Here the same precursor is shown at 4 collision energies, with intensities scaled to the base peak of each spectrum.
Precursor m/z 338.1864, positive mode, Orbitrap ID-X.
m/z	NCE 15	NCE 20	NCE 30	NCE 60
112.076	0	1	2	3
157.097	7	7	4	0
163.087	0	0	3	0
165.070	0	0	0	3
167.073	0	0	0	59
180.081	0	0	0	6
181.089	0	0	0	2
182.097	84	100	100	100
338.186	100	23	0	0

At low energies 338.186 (C20H24N3O2+) dominates the spectrum; 182.097 (C13H12N+) does so at high energies.
Question: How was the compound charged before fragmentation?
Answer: [M+H]+
Question: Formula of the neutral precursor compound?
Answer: C20H23N3O2
Question: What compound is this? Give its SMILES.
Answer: CC(NC(=O)C1(C)CCC(=O)NC1)c1ccc(-c2cccnc2)cc1
Question: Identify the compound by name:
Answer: 3-methyl-6-oxo-N-{1-[4-(pyridin-3-yl)phenyl]ethyl}piperidine-3-carboxamide
